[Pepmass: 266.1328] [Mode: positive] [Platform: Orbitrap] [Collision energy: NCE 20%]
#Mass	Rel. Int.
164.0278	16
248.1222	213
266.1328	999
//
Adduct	[M+H]+
Formula	C13H19N3OS
Smiles	c1(NCC(O)CC(C)(C)C)ncnc2ccsc12
Name	4,4-dimethyl-1-({thieno[3,2-d]pyrimidin-4-yl}amino)pentan-2-ol
